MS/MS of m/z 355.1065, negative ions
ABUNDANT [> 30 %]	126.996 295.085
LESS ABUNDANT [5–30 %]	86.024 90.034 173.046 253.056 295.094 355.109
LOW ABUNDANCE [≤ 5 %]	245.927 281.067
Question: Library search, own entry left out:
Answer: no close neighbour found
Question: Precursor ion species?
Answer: [M-H]-
Question: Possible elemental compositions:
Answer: C16H21ClN2O5 (-0.3 ppm), C14H17FN4O6 (+1.6 ppm), C16H20O9 (+8.5 ppm); 101 CHNOPSFCl formulas within 10 ppm
Question: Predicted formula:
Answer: C16H21ClN2O5
Question: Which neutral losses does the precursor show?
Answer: C2H4O2 (acetic acid) to 295.085
Question: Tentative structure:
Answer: COc1cccc(Cl)c1C(=O)N1CCOC(CN(C)CC(=O)O)C1
Question: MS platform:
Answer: Bruker timsTOF Pro 2
Question: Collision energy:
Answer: 40 eV
Question: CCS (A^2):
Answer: 177.6
